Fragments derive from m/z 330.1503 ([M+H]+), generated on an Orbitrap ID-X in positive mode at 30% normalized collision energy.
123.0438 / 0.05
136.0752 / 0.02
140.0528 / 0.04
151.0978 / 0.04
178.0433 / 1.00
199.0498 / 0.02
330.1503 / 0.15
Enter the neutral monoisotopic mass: 329.1423
Formula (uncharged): C15H19N7S
Product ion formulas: 178.0433 C8H8N3S+, 151.0978 C7H11N4+
Elucidated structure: Cn1ccc(-c2nc(CN3CCC(c4ncn[nH]4)CC3)cs2)n1
